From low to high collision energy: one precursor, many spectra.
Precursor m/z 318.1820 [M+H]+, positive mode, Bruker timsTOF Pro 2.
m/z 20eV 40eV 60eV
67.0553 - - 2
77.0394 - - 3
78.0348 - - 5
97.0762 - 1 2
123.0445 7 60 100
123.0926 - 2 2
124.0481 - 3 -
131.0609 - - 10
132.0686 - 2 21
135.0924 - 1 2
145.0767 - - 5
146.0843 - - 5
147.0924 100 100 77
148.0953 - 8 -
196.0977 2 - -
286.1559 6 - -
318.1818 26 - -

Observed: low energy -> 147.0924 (C9H11N2+) base peak; high energy -> 123.0445 (C7H7O2+) base peak.
Label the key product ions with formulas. 147.0924 C9H11N2+; 132.0686 C8H8N2+; 123.0445 C7H7O2+. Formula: C17H23N3O3. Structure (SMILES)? COC1CC(c2nc(C)c(C)[nH]2)N(C(=O)c2c(C)coc2C)C1.
